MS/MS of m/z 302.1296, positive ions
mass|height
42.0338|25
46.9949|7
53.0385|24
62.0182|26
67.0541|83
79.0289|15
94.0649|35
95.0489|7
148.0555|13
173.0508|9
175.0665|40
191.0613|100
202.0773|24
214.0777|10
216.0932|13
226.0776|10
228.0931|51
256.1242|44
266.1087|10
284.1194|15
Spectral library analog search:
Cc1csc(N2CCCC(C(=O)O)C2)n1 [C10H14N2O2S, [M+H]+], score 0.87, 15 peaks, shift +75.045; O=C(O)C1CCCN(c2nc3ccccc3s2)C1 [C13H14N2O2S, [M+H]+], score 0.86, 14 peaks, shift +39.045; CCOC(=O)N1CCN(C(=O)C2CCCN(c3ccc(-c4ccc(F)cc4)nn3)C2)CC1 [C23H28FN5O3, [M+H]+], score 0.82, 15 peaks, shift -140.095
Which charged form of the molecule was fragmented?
[M+H]+
Neutral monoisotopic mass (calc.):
301.1227
Anyone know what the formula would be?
C16H16FN3O2
Write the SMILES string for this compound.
O=C(O)C1CCCN(c2ccc(-c3ccc(F)cc3)nn2)C1
What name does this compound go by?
1-[6-(4-fluorophenyl)pyridazin-3-yl]piperidine-3-carboxylic acid
Instrument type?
Orbitrap ID-X
CE:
NCE 60%
